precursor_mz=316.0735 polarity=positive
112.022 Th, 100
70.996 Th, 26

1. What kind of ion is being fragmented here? [M+H]+
2. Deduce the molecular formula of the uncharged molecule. C13H12F3N3OS
3. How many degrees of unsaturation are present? 8
4. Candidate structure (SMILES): Cc1nc(Cn2nc(C3CC3)cc(C(F)(F)F)c2=O)cs1
5. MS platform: Bruker timsTOF Pro 2
6. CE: 40 eV
7. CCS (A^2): 167.8
